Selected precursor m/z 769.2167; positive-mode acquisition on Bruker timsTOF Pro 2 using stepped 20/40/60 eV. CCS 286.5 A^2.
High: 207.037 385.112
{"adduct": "[2M+H]+", "formula": "C19H14F2N4O3"}
